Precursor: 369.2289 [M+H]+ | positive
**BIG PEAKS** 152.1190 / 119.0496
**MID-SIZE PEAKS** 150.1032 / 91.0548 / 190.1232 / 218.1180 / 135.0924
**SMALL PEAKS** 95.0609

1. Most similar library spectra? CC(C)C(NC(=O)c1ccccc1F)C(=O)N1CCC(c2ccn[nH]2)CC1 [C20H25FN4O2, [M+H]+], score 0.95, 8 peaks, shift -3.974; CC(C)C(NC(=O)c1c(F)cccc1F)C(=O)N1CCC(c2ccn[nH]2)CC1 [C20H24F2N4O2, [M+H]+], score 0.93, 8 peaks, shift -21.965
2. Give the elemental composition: C21H28N4O2
3. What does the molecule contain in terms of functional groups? amide, benzene ring, piperidine, pyrazole
4. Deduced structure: Cc1ccccc1C(=O)NC(C(=O)N1CCC(c2ccn[nH]2)CC1)C(C)C
5. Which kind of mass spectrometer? Bruker timsTOF Pro 2
6. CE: stepped 20/40/60 eV
7. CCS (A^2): 267.9
